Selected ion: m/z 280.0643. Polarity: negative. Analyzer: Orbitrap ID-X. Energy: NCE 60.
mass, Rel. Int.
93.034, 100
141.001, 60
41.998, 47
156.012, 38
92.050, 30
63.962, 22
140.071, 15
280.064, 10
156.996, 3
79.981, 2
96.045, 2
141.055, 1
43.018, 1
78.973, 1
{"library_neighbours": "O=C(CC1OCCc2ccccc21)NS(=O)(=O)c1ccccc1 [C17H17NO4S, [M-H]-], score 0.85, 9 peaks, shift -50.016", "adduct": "[M-H]-", "formula": "C13H15NO4S", "diagnostic_ions": "41.998 = cyanate", "rdbe": "7", "smiles": "O=C(NS(=O)(=O)c1ccccc1)C1CC2CCC1O2"}
